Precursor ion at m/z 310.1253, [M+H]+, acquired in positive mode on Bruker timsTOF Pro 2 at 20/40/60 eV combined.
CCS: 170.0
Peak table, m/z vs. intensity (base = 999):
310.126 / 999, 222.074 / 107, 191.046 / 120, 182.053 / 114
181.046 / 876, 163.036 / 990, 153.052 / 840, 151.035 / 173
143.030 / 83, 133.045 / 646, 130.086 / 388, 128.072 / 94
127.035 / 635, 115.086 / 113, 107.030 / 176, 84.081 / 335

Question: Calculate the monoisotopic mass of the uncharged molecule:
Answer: 309.1176
Question: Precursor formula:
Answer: C16H18F2NO3+
Question: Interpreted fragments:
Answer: 181.046 C10H7F2O+; 163.036 C10H5F2+; 153.052 C9H7F2+; 130.086 C6H12NO2+; 127.035 C7H5F2+
Question: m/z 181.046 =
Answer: C10H7F2O+
Question: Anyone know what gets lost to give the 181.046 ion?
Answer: C6H11NO2
Question: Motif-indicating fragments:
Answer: 84.081 = tetrahydropyridinium (piperidine type)
Question: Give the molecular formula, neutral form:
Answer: C16H17F2NO3
Question: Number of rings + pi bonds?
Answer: 8
Question: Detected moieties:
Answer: carboxylic acid, amide, benzene ring, piperidine, aryl fluoride
Question: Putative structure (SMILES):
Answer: O=C(O)C1CCN(C(=O)C2CC2c2ccc(F)cc2F)CC1
Question: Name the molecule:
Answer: 1-[2-(2,4-difluorophenyl)cyclopropanecarbonyl]piperidine-4-carboxylic acid
